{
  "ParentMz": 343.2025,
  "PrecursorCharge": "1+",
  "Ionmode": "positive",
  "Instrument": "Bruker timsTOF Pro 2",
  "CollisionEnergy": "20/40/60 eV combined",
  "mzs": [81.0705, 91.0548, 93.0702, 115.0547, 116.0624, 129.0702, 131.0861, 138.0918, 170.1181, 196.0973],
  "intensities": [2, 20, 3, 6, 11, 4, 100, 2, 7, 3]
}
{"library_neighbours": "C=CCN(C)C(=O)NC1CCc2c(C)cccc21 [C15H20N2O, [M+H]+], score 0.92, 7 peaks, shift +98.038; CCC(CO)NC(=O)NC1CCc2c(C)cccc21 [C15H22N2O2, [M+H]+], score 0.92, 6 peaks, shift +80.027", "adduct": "[M+H]+", "formula": "C20H26N2O3", "fragments": "170.1181 C9H16NO2+, 131.0861 C10H11+, 116.0624 C9H8+, 115.0547 C9H7+, 91.0548 C7H7+", "diagnostic_ions": "91.0548 = benzyl/tropylium", "smiles": "COC(=O)C1CC12CCN(C(=O)NCc1ccc(C3CC3)cc1)CC2"}
